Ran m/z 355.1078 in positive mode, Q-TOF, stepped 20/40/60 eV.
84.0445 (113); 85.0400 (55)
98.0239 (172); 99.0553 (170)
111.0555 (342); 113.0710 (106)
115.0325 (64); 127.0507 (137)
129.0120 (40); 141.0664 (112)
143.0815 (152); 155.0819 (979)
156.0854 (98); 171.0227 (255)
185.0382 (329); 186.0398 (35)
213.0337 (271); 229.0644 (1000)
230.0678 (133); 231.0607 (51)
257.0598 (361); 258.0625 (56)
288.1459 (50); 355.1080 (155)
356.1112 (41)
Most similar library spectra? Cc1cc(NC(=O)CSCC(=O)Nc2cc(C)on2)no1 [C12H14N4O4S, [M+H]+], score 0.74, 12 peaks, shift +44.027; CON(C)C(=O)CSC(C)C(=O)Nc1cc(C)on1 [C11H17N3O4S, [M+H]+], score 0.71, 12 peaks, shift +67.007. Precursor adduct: [M+H]+. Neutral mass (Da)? 354.0998. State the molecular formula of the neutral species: C14H18N4O5S. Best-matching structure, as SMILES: CCN(C(=O)CSCC(=O)Nc1cc(C)on1)C1CC(=O)NC1=O. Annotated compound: N-(2,5-dioxopyrrolidin-3-yl)-N-ethyl-2-({[(5-methyl-1,2-oxazol-3-yl)carbamoyl]methyl}sulfanyl)acetamide.
